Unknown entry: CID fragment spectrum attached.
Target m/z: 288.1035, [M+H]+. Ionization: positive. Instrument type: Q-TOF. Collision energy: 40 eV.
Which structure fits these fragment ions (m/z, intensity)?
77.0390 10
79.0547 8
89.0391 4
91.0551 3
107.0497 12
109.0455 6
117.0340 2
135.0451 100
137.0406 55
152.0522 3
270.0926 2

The [M+H]+ assignment implies a neutral mass of 288.1035 - 1.0073 = 287.0962 Da.
Accurate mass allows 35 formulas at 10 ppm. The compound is C16H14FNO3 (+1.6 ppm, 10 rings plus double bonds).
Annotated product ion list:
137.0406 C8H6FO+, loss of C8H9NO2
109.0455 C7H6F+, loss of C9H9NO3; fluorobenzyl
107.0497 C7H7O+, loss of C9H8FNO2
89.0391 C7H5+, loss of C9H10FNO3
79.0547 C6H7+, loss of C10H8FNO3
77.0390 C6H5+, loss of C10H10FNO3; phenyl
Portions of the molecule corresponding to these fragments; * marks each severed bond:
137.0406 *C(=O)c1cc(C)ccc1F
109.0455 *c1cc(C)ccc1F
107.0497 *C(=O)c1cccc(*)c1
79.0547 *c1cccc(*)c1
The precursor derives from 3-{[(2-fluoro-5-methylphenyl)formamido]methyl}benzoic acid (C16H14FNO3), SMILES Cc1ccc(F)c(C(=O)NCc2cccc(C(=O)O)c2)c1.
